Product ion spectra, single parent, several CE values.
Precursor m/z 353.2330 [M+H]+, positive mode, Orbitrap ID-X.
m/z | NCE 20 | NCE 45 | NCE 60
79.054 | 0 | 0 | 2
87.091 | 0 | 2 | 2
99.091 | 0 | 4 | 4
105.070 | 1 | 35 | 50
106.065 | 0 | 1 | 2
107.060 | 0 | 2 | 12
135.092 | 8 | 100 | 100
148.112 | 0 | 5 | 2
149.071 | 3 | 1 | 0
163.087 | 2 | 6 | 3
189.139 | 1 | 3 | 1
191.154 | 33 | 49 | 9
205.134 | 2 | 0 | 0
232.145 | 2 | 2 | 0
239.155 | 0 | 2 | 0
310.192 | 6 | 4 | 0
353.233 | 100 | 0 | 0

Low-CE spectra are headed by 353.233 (C21H29N4O+); high-CE spectra are headed by 135.092 (C8H11N2+).
Question: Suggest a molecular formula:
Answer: C21H28N4O
Question: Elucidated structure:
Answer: C(Cc1ccccc1)N1CCN(C(=O)Cc2cnn3c2CCCC3)CC1
